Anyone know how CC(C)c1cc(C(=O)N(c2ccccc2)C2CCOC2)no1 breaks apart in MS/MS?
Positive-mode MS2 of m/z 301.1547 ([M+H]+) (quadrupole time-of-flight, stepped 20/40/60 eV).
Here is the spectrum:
301.156:999[C17H21N2O3+] 273.124:28[C15H17N2O3+] 231.114:179[C13H15N2O2+] 213.103:45[C13H13N2O+] 190.087:34[C11H12NO2+] 146.097:80[C10H12N+] 138.056:340[C7H8NO2+] 120.045:157[C7H6NO+] 118.066:56[C8H8N+] 117.060:24 92.050:33[C6H6N+] 91.055:27 77.039:40[C6H5+] 71.050:41[C4H7O+]
